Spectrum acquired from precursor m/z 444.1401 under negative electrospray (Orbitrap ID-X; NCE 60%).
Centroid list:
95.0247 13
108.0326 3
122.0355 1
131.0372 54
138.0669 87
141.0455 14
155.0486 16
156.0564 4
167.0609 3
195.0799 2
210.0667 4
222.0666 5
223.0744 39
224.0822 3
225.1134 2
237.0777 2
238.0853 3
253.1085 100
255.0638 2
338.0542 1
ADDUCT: [M-H]-
FORMULA: C20H18F3N7O2
SMILES: CNCc1cc(Oc2ccc3c(ccn3C(=O)Nc3cc(C(F)(F)F)n(C)n3)c2)ncn1
NAME: Acrizanib
